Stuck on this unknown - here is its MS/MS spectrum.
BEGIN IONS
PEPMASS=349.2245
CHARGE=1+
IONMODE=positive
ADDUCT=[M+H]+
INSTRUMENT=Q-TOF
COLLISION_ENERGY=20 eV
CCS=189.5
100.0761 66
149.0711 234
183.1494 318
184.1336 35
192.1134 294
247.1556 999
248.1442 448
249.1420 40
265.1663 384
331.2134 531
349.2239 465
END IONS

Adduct [M+H]+ -> M = 349.2245 - 1.0073 = 348.2172 Da
My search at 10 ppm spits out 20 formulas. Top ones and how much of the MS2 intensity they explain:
C18H28N4O3 +3.1 ppm, 85%
C18H36O2S2 +4.5 ppm, 57%
C12H29N8O2P +6.1 ppm, 54%
C11H25FN10O2 +7.5 ppm, 54%
Since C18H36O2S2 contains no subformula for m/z 183.1494, and C18H28N4O3 yields C10H19N2O+, the latter is preferred.
Formula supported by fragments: C18H28N4O3, +3.1 ppm, RDBE 7.
Observed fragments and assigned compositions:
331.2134 C18H27N4O2+, loss of water (H2O)
265.1663 C13H21N4O2+, loss of C5H8O
247.1556 C13H19N4O+, loss of C5H10O2
192.1134 C10H14N3O+, loss of C8H15NO2
183.1494 C10H19N2O+, loss of C8H10N2O2
ID: CCCCC(=O)NCC1COCCN1C(=O)c1cc(C2CC2)n(C)n1  FORMULA: C18H28N4O3
